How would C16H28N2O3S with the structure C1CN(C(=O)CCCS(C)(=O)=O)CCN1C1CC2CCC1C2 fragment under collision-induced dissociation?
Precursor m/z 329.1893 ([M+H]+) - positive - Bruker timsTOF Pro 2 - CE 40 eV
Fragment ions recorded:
(67.054,0.111) = C5H7+, (87.092,0.606) = C4H11N2+, (93.070,0.064) = C7H9+, (95.086,1.000) = C7H11+, (121.032,0.262) = C4H9O2S+,
(138.128,0.034) = C9H16N+, (149.027,0.177) = C5H9O3S+, (155.119,0.105) = C8H15N2O+, (179.155,0.033) = C11H19N2+, (181.170,0.266) = C11H21N2+,
(192.070,0.184) = C7H14NO3S+, (218.085,0.146) = C9H16NO3S+, (235.112,0.371) = C9H19N2O3S+, (249.196,0.069) = C15H25N2O+, (286.148,0.044) = C14H24NO3S+,
(329.190,0.254) = C16H29N2O3S+
